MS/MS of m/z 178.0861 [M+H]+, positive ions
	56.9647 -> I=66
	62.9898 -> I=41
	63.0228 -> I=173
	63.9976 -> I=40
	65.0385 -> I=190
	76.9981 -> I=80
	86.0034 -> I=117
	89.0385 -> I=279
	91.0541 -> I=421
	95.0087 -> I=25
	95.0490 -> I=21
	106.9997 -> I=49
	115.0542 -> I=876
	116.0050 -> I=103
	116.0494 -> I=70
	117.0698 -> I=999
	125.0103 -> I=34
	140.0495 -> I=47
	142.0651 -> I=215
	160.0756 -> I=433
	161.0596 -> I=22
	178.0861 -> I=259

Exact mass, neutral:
177.0790
What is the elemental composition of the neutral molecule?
C10H11NO2
Fragment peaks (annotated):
160.0756 C10H10NO+; 117.0698 C9H9+; 115.0542 C9H7+
functional_groups:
carboxylic acid; secondary amine; benzene ring
Structure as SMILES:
O=C(O)c1cccc2c1CCNC2
Which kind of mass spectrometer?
Orbitrap ID-X, MSn scans merged into one pseudo-MS2
CE:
stepped or merged NCE 20/30/40/45/60
